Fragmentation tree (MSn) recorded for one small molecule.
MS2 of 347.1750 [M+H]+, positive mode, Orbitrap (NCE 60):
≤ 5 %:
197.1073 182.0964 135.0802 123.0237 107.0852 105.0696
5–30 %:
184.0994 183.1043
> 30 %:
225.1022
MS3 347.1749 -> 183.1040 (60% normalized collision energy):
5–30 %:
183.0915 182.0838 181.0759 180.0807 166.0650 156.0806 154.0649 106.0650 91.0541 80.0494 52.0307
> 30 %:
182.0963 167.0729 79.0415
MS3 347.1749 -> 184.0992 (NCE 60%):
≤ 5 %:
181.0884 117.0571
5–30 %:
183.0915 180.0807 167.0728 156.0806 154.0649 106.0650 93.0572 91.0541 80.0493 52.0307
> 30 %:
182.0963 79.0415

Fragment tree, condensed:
C22H23N2O2+ -(C10H11O2)-> C12H12N2+
Q: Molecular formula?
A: C22H22N2O2
Q: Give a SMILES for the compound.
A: n1ccc(Cc2ccc(NC(=O)COc3ccc(C)c(C)c3)cc2)cc1
